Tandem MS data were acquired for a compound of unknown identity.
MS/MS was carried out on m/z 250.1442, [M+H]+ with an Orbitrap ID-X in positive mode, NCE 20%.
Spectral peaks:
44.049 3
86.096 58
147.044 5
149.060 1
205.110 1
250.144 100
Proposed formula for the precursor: C14H20NO3+
Fragment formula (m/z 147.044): C9H7O2+
Empirical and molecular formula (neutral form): C14H19NO3
Double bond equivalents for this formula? 6
Is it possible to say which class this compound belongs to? Organoheterocyclic compounds > Benzopyrans > 1-benzopyrans
Which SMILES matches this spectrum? CCCN1CCOC2c3cc(O)ccc3OCC21
